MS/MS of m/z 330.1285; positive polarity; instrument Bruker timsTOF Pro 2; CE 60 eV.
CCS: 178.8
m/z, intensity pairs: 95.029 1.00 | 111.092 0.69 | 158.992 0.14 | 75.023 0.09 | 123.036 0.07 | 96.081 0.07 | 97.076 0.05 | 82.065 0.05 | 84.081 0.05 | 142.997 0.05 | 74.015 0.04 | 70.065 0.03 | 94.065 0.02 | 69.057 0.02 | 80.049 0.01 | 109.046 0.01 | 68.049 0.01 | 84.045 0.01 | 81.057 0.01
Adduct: [M+H]+
Neutral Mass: 329.1209
Precursor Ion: C14H21FN3O3S+
Fragments: 158.992 C6H4FO2S+, 111.092 C6H11N2+, 97.076 C5H9N2+, 96.081 C6H10N+, 95.029 C6H4F+, 84.081 C5H10N+, 82.065 C5H8N+, 75.023 C6H3+
Diagnostic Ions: 84.081 = tetrahydropyridinium (piperidine type)
Formula: C14H20FN3O3S
Rdbe: 6
Groups: amide, tertiary amine, sulfonamide, benzene ring, piperidine, aryl fluoride
Smiles: NC(=O)CCN1CCC(NS(=O)(=O)c2ccc(F)cc2)CC1
Name: 3-[4-(4-fluorobenzenesulfonamido)piperidin-1-yl]propanamide
